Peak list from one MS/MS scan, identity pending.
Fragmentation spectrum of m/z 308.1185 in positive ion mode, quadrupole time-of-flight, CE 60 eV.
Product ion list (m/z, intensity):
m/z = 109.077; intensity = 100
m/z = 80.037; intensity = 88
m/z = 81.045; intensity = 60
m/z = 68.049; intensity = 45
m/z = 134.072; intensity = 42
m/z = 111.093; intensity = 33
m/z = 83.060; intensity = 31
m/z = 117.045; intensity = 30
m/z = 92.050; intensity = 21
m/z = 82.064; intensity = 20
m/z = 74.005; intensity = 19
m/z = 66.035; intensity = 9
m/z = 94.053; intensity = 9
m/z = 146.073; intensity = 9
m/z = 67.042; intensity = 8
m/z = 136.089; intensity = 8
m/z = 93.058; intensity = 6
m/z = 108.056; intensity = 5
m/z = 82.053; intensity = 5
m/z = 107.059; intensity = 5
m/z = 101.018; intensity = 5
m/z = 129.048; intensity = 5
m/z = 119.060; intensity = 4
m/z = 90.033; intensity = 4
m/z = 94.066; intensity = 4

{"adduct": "[M+H]+", "neutral_mass": "307.1103", "precursor_ion": "C13H18N5O2S+", "fragments": "109.077 C6H9N2+; 81.045 C4H5N2+; 80.037 C4H4N2+", "formula": "C13H17N5O2S", "rdbe": "8", "groups": "aniline nitrogen, sulfonamide, imidazole, pyrimidine", "smiles": "CCn1cc(S(=O)(=O)Nc2nccc(C3CC3)n2)nc1C"}
